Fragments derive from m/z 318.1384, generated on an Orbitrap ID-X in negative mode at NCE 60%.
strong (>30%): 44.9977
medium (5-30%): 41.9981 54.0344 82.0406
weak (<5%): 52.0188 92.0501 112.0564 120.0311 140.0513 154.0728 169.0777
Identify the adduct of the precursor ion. [M+HCOO]-. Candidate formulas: C11H17F2N5O (+0.3 ppm), C13H23NO3S (+1.2 ppm), C13H21ClFN3 (-2.2 ppm), C8H18F3N5O2 (-3.9 ppm), C14H16FN5 (+4.5 ppm). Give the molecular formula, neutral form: C11H17F2N5O. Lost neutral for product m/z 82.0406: C9H14F2N2O3. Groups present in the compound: urea. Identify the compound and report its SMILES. Cn1nncc1CNC(=O)NC1CCC(F)(F)CC1.
